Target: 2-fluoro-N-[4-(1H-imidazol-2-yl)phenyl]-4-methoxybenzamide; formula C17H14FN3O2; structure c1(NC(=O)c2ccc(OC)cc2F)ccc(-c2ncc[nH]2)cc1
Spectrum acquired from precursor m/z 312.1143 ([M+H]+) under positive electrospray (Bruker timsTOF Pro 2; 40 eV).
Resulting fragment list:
132.068 <7> 133.075 <7> 139.019 <20> 153.035 <100> 159.079 <78> 161.071 <52> 186.067 <10> 312.115 <20>
